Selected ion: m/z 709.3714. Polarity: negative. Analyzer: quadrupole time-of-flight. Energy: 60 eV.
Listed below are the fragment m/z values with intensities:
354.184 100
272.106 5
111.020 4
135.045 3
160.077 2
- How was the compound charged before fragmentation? [2M-H]-
- What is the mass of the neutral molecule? 355.1896
- State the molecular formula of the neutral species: C20H25N3O3
- Annotate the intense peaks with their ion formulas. 354.184 C20H24N3O3-; 272.106 C14H14N3O3-
- Propose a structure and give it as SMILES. C1CCCC(n2ccc(C(=O)N3CCOC(c4cccc(O)c4)C3)n2)C1
